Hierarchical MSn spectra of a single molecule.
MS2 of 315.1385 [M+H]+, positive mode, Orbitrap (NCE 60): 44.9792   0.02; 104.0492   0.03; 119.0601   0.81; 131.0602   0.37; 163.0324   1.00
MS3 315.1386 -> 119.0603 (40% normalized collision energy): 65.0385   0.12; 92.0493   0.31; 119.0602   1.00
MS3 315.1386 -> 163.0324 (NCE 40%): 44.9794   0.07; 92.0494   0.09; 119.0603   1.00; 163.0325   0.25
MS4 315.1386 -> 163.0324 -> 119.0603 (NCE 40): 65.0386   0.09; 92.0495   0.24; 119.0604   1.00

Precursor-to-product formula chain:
C15H19N6S+ -(C8H12N4S)-> C7H7N2+
C15H19N6S+ -(C7H12N4)-> C8H7N2S+ -(CS)-> C7H7N2+
Formula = C15H18N6S
Smiles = c1ccc2[nH]c(CSc3nnnn3C3CCCCC3)nc2c1
